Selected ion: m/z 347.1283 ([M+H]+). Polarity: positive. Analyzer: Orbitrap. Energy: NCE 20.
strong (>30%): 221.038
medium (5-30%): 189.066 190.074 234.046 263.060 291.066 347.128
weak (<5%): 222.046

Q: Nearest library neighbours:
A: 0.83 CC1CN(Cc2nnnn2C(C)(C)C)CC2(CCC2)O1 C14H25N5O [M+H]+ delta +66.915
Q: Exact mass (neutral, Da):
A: 346.1212
Q: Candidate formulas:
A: C15H18N6O2S (-0.5 ppm), C20H20F2OS (+2.1 ppm), C14H22F4O3S (-4.5 ppm); 41 CHNOPSFCl formulas within 5 ppm
Q: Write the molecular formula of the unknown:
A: C15H18N6O2S
Q: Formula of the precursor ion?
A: C15H19N6O2S+
Q: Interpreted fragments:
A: 291.066 C11H11N6O2S+, 222.046 C10H10N2O2S+, 221.038 C10H9N2O2S+, 190.074 C10H10N2O2+, 189.066 C10H9N2O2+
Q: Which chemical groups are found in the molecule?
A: ester; methoxy; thioether; pyridine; imidazole
Q: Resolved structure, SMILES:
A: COC(=O)c1cccn2cc(CSc3nnnn3C(C)(C)C)nc12
